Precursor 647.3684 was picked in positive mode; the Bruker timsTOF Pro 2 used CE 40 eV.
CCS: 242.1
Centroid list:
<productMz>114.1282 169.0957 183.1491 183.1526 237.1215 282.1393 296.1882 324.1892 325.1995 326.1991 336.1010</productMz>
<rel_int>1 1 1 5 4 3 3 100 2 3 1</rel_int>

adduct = [2M+H]+
neutral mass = 323.1821
formula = C14H24F3N3O2
fragments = 324.1892 C14H25F3N3O2+, 237.1215 C10H16F3N2O+
smiles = CC(C)N1C(=O)CN(CC(=O)N(C)CC(F)(F)F)CC1(C)C
